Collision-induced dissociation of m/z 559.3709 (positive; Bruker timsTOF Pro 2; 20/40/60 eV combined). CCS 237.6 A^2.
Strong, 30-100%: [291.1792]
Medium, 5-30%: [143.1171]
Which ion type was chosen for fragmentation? [2M+Na]+
So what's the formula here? C13H24N4O2
Rings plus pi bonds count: 4
Report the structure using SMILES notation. CCNC(=O)CN(CC)Cc1nnc(C(C)(C)C)o1
